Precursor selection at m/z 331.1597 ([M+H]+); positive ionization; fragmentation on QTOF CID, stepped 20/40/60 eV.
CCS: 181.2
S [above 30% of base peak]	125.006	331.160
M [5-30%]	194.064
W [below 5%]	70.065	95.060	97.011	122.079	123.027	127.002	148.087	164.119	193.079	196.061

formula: C17H22N4OS
smiles: Cc1ccc(C(=O)N2CCN(c3ccnc(C(C)C)n3)CC2)s1
